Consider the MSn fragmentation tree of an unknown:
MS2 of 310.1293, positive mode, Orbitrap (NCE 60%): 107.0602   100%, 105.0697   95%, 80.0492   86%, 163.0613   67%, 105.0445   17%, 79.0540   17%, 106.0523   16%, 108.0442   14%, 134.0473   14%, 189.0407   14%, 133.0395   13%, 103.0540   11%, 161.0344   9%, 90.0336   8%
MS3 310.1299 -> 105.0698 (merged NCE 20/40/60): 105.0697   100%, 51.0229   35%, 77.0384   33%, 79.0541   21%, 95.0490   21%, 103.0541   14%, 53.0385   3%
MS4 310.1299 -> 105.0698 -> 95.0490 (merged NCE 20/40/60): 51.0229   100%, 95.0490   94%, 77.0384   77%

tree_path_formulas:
C16H16N5O2+ -(C8H7N5O2)-> C8H9+
Question: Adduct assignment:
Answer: [M+H]+
Question: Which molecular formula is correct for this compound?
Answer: C16H15N5O2
Question: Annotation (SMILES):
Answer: O=C(NCCc1ccccc1)Nc1ccc2[nH]nnc(=O)c2c1
